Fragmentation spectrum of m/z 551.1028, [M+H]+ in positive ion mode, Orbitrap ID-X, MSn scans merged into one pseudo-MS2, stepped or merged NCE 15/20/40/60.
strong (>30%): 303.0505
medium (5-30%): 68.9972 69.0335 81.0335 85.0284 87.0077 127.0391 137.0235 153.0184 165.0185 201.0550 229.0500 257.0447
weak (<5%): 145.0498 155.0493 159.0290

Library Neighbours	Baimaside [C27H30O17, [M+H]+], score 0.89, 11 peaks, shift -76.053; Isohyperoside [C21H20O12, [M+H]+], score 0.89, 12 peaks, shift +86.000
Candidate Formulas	C24H22O15 (-0.6 ppm), C18H22F3N8O3PS2 (+1.7 ppm), C19H32Cl2N2O8S2 (-4.0 ppm), C32H20FO6P (-4.8 ppm); 404 CHNOPSFCl formulas within 5 ppm
Formula	C24H22O15
Class	Flavonoids / Flavonoid glycosides
Name	Quercetin 3-O-malonylglucoside
Smiles	O=C(O)CC(=O)OCC1OC(Oc2c(-c3ccc(O)c(O)c3)oc3cc(O)cc(O)c3c2=O)C(O)C(O)C1O
Reported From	Morus alba
